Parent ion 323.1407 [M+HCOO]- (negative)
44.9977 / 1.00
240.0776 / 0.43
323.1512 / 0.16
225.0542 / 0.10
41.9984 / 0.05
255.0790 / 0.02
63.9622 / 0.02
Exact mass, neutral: 278.1431
Determine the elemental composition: C15H19FN2O2
Functional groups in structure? alcohol; urea; benzene ring; aryl fluoride
Report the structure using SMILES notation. C(=O)(NC1CC(c2ccccc2F)C1)N1CC(CO)C1
Which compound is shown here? 3-(hydroxymethyl)-N-[(1r,3r)-3-(2-fluorophenyl)cyclobutyl]azetidine-1-carboxamide
MS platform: Orbitrap ID-X, MSn scans merged into one pseudo-MS2
Which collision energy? stepped or merged NCE 20/30/40/60
